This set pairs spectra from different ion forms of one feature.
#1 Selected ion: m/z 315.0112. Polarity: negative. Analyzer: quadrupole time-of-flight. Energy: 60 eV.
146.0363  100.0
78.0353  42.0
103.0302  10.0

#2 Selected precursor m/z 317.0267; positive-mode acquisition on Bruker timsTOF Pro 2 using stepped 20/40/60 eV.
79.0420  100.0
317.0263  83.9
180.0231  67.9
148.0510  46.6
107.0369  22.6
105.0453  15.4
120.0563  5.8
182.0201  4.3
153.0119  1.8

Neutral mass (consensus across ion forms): 316.0185 from 315.0112 as [M-H]-; 316.0194 from 317.0267 as [M+H]+
Question: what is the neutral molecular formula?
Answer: C14H9ClN4OS
Question: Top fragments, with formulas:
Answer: from the [M+H]+ precursor, 105.0453 C6H5N2+; 79.0420 C5H5N+
Question: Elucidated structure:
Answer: O=C(Nc1nc(-c2cccc(Cl)c2)ns1)c1ccncc1
Question: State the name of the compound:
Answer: N-[3-(3-chlorophenyl)-1,2,4-thiadiazol-5-yl]pyridine-4-carboxamide
